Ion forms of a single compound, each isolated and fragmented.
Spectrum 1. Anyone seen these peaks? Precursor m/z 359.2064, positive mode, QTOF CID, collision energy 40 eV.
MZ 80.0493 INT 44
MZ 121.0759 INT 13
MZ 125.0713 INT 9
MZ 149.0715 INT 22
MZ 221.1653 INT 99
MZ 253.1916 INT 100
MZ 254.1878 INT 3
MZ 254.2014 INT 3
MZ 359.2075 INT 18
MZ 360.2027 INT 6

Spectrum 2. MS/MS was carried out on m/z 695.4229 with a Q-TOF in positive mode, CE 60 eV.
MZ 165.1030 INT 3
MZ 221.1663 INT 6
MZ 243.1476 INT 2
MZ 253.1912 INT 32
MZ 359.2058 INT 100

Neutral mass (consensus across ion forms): 336.2172 from 359.2064 as [M+Na]+; 336.2168 from 695.4229 as [2M+Na]+
Question: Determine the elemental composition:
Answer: C17H28N4O3
Question: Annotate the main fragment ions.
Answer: from the [M+Na]+ precursor, 253.1916 C14H25N2O2+; 221.1653 C13H21N2O+; 149.0715 C8H9N2O+; 121.0759 C7H9N2+; 80.0493 C5H6N+
Question: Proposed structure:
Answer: COC1CC(c2nnc(C)o2)N(CC(=O)NCC2CCCCC2)C1
